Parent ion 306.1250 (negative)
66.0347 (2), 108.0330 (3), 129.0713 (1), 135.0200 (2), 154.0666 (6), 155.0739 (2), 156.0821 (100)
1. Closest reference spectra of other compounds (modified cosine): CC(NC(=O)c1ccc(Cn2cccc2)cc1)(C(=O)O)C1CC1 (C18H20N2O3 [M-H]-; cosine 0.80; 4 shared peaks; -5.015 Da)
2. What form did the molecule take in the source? [M-H]-
3. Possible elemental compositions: C10H19ClFN7O (-0.3 ppm), C18H17N3O2 (+0.7 ppm), C15H21ClF3N (+2.7 ppm), C7H20ClF2N7O2 (-4.0 ppm), C16H22NO3P (-4.7 ppm); 17 CHNOPSFCl formulas within 5 ppm
4. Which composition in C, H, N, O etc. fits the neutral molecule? C18H17N3O2
5. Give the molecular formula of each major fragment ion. 156.0821 C11H10N-; 154.0666 C11H8N-
6. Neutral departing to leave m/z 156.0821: C7H6N2O2
7. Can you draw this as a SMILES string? COc1ccc(NC(=O)C(c2ccccc2)n2cccc2)cn1
8. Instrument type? Orbitrap ID-X
9. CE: NCE 60%
